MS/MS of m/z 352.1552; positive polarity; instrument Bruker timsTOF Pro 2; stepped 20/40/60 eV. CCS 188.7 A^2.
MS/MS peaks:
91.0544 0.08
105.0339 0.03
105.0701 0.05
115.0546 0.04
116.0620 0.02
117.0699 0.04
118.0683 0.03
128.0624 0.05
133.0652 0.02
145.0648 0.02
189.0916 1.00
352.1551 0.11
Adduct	[M+H]+
Formula	C21H21NO4
Smiles	c1cccc2c1C(C(=O)O)CN2C(=O)c1ccc(C2CCOCC2)cc1
